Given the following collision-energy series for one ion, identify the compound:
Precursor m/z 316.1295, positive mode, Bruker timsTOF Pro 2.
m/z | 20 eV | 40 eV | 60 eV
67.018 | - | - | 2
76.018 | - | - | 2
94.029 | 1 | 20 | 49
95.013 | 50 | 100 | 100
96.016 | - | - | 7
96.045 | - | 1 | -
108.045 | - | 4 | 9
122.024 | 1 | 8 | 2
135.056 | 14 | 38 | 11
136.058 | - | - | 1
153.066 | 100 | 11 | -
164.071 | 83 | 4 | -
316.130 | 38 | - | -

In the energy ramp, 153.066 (C7H9N2O2+) starts as the base peak and 95.013 (C5H3O2+) ends as it.
{"adduct": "[M+H]+", "fragments": "164.071 C9H10NO2+; 153.066 C7H9N2O2+; 135.056 C7H7N2O+; 95.013 C5H3O2+; 94.029 C5H4NO+", "formula": "C16H17N3O4", "smiles": "CNC(=O)c1cc(OC2CCN(C(=O)c3ccco3)C2)ccn1", "name": "4-{[1-(furan-2-carbonyl)pyrrolidin-3-yl]oxy}-N-methylpyridine-2-carboxamide"}
